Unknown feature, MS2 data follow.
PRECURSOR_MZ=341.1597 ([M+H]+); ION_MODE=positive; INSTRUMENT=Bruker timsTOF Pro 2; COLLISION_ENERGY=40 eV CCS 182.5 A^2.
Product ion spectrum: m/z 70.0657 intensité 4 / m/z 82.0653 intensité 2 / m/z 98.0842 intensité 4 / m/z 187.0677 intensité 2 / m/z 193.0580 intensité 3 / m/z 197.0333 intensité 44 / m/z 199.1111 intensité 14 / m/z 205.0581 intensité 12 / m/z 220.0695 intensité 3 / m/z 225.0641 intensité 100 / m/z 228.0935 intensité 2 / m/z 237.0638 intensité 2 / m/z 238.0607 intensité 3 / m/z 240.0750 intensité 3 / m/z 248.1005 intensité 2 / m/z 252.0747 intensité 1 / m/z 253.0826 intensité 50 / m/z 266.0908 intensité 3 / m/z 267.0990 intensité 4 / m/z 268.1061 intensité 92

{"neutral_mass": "340.1511", "formula": "C16H19F3N4O", "groups": "amide, tertiary amine, aniline nitrogen, nitrile, benzene ring, piperazine, trifluoromethyl", "smiles": "CCNC(=O)CN1CCN(c2ccc(C#N)cc2C(F)(F)F)CC1"}
